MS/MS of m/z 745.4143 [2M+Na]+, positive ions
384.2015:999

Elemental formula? C18H27N5O3
Assigned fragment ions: 384.2015 C18H27N5NaO3+
Determine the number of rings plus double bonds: 8
MS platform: Bruker timsTOF Pro 2
Collision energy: 40 eV
CCS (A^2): 268.8
